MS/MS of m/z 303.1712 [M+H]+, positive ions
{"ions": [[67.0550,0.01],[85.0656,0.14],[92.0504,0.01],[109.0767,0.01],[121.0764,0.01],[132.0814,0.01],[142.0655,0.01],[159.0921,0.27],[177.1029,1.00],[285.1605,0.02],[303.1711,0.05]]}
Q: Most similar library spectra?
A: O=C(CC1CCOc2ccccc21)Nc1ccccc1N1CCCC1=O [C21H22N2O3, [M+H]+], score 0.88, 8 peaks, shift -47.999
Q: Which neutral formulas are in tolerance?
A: C10H22N8OS (+0.6 ppm), C17H22N2O3 (+2.9 ppm), C17H25ClF2 (+8.7 ppm), C14H23F5O (-9.9 ppm); 22 CHNOPSFCl formulas within 10 ppm
Q: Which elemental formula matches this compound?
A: C17H22N2O3
Q: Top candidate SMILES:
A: O=C(CC1CCCCO1)Nc1ccccc1N1CCCC1=O
Q: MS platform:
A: Bruker timsTOF Pro 2
Q: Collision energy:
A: 20/40/60 eV combined
Q: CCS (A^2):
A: 173.3
